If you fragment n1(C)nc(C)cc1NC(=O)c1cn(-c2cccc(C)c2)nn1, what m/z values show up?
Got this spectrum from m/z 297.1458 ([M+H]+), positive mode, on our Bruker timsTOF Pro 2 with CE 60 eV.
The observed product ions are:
n | peak_mz | RelativeIntensity
:-: | :-: | :-:
1 | 77.0391 | 17
2 | 81.0454 | 50
3 | 91.0547 | 100
4 | 95.0606 | 28
5 | 103.0554 | 37
6 | 110.0722 | 31
7 | 116.0500 | 20
8 | 117.0574 | 47
9 | 118.0654 | 22
10 | 120.0808 | 25
11 | 122.0723 | 42
12 | 130.0659 | 91
13 | 138.0686 | 24
14 | 142.0540 | 16
15 | 145.0766 | 34
16 | 182.0840 | 22
